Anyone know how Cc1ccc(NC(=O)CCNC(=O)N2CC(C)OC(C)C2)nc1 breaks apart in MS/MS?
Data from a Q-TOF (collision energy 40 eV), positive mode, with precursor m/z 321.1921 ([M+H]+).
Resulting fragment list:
m=142.0869 h=100, m=109.0765 h=59, m=145.0768 h=58, m=163.0873 h=47, m=92.0500 h=39, m=206.0934 h=22, m=84.0448 h=20, m=135.0560 h=19, m=188.0827 h=15, m=148.1128 h=8, m=116.1077 h=8, m=98.0971 h=7, m=121.0762 h=4, m=171.1138 h=4, m=213.1245 h=3, m=133.0765 h=2, m=110.0601 h=2
Ion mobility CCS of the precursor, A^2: 182.0
